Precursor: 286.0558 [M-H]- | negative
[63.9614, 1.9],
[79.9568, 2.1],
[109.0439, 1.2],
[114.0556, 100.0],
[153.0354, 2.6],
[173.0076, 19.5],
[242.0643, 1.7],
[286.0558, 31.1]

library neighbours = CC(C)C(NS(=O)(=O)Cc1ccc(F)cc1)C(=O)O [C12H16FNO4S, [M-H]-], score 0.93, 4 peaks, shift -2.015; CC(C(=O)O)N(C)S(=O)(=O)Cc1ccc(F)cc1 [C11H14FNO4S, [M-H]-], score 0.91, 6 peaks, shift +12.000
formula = C12H14FNO4S
fragments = 173.0076 C7H6FO2S-; 114.0556 C5H8NO2-
name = 1-[(4-fluorophenyl)methanesulfonyl]pyrrolidine-2-carboxylic acid
smiles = O=C(O)C1CCCN1S(=O)(=O)Cc1ccc(F)cc1
instrument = Bruker timsTOF Pro 2
collision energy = stepped 20/40/60 eV
ccs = 168.9
